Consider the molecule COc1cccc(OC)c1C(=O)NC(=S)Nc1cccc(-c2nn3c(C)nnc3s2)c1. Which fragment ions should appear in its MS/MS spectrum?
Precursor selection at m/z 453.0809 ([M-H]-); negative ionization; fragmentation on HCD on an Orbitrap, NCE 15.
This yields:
41.998 466, 57.975 172, 114.012 238, 180.065 1000, 272.005 98, 394.095 43, 421.052 58, 453.078 50
